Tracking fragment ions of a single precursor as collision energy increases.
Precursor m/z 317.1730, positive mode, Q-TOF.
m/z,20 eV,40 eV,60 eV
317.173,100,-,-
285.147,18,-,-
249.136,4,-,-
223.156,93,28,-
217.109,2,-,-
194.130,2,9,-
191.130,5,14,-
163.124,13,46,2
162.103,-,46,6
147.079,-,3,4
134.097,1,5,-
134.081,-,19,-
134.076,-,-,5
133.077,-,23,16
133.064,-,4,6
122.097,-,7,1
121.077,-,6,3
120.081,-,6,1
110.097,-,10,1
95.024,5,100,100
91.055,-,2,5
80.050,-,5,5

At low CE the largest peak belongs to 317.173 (C15H21N6O2+); by high CE, 95.024 (C4H3N2O+) is largest.
Adduct	[M+H]+
Formula	C15H20N6O2
Smiles	COCc1n[nH]c(C2CN(C(=O)c3cn[nH]c3)CC2C2CC2)n1
